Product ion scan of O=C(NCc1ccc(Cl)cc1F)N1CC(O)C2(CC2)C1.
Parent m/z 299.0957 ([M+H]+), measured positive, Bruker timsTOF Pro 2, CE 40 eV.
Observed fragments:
67.054 = 2.6
68.050 = 13.4
69.070 = 5.3
77.038 = 8.9
79.054 = 16.9
80.050 = 12.9
81.057 = 17.2
94.065 = 44.0
96.081 = 100.0
122.061 = 2.3
143.007 = 65.4
Collision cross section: 168.8
